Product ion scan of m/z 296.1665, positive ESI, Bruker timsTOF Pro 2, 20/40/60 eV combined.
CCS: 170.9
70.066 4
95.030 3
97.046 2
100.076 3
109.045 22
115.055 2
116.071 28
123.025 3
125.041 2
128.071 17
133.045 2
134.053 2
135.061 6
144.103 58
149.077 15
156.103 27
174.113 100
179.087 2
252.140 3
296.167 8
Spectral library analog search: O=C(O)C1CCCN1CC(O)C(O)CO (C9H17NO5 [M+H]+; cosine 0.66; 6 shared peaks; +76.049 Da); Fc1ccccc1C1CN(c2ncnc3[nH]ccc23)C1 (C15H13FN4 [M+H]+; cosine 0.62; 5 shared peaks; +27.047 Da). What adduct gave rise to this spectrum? [M+H]+. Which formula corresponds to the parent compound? C16H22FNO3. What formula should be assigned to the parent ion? C16H23FNO3+. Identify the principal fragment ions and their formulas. 174.113 C8H16NO3+; 144.103 C7H14NO2+; 116.071 C5H10NO2+. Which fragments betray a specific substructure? 109.045 = fluorobenzyl. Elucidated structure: CCOC(=O)CN(C)C1CCOC(c2ccc(F)cc2)C1.
